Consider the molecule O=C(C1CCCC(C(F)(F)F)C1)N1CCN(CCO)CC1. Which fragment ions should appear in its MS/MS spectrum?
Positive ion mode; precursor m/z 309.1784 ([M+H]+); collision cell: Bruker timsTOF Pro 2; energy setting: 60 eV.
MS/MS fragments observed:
# strong [> 30 %]
111.0609 [C7H8F+] 109.0452 [C7H6F+] 131.0671 [C7H9F2+] 91.0547 [C7H7+]
# medium [5–30 %]
88.0763 [C4H10NO+] 131.1185 [C6H15N2O+] 103.0359 [C5H5F2+] 95.0296 85.0453 [C5H6F+] 77.0204 [C3H3F2+] 83.0296 [C5H4F+] 84.0686 [C4H8N2+] 123.0420 [C5H6F3+] 96.0370 [C6H5F+] 70.0657 [C4H8N+]
# weak [≤ 5 %]
84.0813 [C5H10N+] 67.0549 [C5H7+] 129.1028 [C6H13N2O+]
Collision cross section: 176.5
